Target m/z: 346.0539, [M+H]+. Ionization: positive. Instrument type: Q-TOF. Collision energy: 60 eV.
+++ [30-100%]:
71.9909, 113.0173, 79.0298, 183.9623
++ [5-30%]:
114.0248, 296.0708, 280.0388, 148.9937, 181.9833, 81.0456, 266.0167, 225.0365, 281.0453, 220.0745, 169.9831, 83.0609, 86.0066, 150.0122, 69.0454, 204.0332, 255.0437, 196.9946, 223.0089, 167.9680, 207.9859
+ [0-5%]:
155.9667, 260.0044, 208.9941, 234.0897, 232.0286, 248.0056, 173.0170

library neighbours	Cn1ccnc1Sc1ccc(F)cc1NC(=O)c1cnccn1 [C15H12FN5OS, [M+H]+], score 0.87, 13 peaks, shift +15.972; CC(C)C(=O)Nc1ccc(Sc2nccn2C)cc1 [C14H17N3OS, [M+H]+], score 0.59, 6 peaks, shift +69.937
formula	C15H12ClN5OS
smiles	Cn1ccnc1Sc1ccc(Cl)cc1NC(=O)c1cnccn1
